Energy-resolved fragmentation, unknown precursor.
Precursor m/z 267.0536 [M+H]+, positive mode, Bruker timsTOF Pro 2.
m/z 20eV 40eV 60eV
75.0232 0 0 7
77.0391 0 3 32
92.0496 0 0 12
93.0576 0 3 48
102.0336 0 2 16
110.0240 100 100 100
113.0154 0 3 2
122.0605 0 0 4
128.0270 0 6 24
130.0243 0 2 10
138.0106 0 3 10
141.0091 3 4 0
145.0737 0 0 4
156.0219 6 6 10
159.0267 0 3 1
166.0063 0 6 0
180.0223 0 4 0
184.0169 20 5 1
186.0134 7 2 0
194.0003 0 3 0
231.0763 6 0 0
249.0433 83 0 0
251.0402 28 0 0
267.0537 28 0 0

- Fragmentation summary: 249.0433 C12H10ClN2O2+; 184.0169 C8H7ClNO2+; 138.0106 C7H5ClN+; 128.0270 C6H7ClN+; 110.0240 C5H4NO2+; 102.0336 C7H4N+; 93.0576 C6H7N+; 92.0496 C6H6N+
- What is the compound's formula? C12H11ClN2O3
- SMILES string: Cc1cc(C(=O)Nc2cc(Cl)cc(C)c2O)no1
